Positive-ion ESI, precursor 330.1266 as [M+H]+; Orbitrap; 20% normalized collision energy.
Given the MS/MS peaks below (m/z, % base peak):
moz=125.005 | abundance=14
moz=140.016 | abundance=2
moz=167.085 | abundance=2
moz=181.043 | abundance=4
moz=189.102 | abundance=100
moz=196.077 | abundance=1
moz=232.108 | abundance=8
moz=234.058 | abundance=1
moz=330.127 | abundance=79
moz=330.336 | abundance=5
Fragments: 232.108 C12H14N3O2+, 189.102 C11H13N2O+, 181.043 C8H9N2OS+, 125.005 C6H5OS+
Formula: C17H19N3O2S
Rdbe: 10
Groups: amide; benzene ring; thiophene
Smiles: CCC(=O)Nc1ccc(C(C)=NNC(=O)c2ccc(C)s2)cc1
